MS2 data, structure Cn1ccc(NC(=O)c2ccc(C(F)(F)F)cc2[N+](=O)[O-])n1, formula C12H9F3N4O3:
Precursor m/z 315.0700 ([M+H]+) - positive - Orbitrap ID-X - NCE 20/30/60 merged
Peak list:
+++ above 30% of base peak: m/z 97.063
++ 5-30%: m/z 75.003 96.055 104.012 218.006 315.070
+ below 5%: m/z 54.033 126.014 173.020 212.043
